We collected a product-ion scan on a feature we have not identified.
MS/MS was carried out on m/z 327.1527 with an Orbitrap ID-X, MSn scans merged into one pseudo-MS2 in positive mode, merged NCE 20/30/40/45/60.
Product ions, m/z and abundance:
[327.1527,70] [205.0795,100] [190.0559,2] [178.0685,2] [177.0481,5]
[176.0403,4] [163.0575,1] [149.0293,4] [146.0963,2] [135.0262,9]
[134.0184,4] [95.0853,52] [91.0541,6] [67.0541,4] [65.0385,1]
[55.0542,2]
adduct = [M+H]+
formula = C19H22N2OS
smiles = s1cc(-c2ccc(CC)cc2)nc1NC(=O)C1CC2CCC1C2
